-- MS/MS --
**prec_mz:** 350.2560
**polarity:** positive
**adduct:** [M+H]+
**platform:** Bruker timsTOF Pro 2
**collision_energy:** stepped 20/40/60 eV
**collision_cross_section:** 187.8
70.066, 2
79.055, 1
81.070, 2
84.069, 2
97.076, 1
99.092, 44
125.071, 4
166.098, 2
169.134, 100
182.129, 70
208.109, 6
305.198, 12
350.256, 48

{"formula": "C18H31N5O2", "smiles": "Cc1cc(CN2CCN(C(=O)NCC3(N(C)C)CCCC3)CC2)no1", "name": "N-{[1-(dimethylamino)cyclopentyl]methyl}-4-[(5-methyl-1,2-oxazol-3-yl)methyl]piperazine-1-carboxamide"}
